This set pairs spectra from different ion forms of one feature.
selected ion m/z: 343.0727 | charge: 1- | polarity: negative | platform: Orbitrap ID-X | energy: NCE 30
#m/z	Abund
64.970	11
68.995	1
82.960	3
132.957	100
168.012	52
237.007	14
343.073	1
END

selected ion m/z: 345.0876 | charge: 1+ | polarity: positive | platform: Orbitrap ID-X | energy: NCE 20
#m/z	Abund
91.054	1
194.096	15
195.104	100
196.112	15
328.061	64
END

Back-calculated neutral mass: 344.0800 from 343.0727 as [M-H]-; 344.0803 from 345.0876 as [M+H]+.
Question: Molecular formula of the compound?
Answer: C15H15F3N2O2S
Question: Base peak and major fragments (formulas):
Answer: from the [M-H]- precursor, 64.970 HO2S-
Question: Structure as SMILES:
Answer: NC(c1ccccc1)C(NS(=O)(=O)C(F)(F)F)c1ccccc1
